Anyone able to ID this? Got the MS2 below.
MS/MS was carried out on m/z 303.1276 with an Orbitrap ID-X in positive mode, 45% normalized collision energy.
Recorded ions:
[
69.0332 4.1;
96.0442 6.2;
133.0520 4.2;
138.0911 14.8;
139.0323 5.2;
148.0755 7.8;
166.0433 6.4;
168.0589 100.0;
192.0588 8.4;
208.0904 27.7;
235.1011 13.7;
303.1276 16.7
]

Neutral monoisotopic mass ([M+H]+): 303.1276 - 1.0073 = 302.1203 Da
20 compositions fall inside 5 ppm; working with C15H18N4OS (+0.6 ppm; RDBE 9).
Fragment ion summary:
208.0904 C10H14N3S+, loss of C5H5NO
192.0588 C9H10N3S+, loss of C6H9NO
168.0589 C7H10N3S+, loss of C8H9NO
166.0433 C7H8N3S+, loss of C8H11NO
148.0755 C9H10NO+, loss of C6H9N3S
138.0911 C8H12NO+, loss of C7H7N3S
96.0442 C5H6NO+, loss of C10H13N3S
The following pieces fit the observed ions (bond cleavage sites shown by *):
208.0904 *CC1CN(c2cc(C)nc(SC)n2)C1
192.0588 *C1CN(c2cc(C)nc(SC)n2)C1
148.0755 *CC(C*)COc1cccnc1
96.0442 *Oc1cccnc1
Structure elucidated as CSc1nc(C)cc(N2CC(COc3cccnc3)C2)n1; its formula is C15H18N4OS.
